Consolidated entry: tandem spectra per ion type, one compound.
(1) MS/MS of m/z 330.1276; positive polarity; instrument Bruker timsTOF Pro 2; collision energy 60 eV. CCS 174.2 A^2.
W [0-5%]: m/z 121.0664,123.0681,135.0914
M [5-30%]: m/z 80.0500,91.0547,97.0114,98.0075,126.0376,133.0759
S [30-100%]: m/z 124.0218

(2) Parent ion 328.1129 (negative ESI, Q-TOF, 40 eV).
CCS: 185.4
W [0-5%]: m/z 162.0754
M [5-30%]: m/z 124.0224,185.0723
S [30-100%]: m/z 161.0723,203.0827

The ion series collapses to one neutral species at 329.1203 from 330.1276 as [M+H]+; 329.1202 from 328.1129 as [M-H]-.
formula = C17H19N3O2S
fragments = from the [M+H]+ precursor, 135.0914 C8H11N2+, 133.0759 C8H9N2+, 126.0376 C6H8NS+, 124.0218 C6H6NS+, 98.0075 C4H4NS+
smiles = Cc1c(NC(=O)c2cnc(C3CC3)s2)ccc(C)c1NC(C)=O
